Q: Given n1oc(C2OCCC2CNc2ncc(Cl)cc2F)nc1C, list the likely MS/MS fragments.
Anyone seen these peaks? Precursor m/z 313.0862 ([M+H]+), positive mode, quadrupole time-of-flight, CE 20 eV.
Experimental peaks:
83.0499 3 C5H7O+
97.0290 3
98.0606 3 C5H8NO+
114.0555 11
126.0553 15 C6H8NO2+
139.0869 5 C7H11N2O+
155.0821 12 C7H11N2O2+
159.0124 100 C6H5ClFN2+
167.0820 15 C8H11N2O2+
229.0543 14 C10H11ClFN2O+
257.0494 31
313.0867 70 C13H15ClFN4O2+
Ion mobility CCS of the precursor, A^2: 164.7
